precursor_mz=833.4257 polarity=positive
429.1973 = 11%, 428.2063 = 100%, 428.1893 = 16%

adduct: [2M+Na]+
neutral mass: 405.2165
formula: C23H27N5O2
instrument: Bruker timsTOF Pro 2
collision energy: stepped 20/40/60 eV
ccs: 290.8
